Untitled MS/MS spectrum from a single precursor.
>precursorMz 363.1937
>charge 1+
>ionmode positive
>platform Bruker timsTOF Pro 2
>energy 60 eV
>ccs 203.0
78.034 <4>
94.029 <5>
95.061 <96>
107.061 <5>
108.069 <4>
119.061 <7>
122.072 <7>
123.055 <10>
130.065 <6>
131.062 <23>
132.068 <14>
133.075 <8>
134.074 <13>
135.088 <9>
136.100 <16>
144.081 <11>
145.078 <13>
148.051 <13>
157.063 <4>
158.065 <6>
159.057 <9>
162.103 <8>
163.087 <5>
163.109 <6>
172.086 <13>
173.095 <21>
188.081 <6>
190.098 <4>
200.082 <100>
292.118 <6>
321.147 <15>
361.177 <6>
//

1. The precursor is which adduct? [M+H]+
2. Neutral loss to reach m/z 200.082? C9H13N3
3. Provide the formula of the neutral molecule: C20H22N6O
4. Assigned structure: Cc1cc(C)n(-c2ccc(C(=O)Nc3ccc(N4CCCC4)nc3)cn2)n1
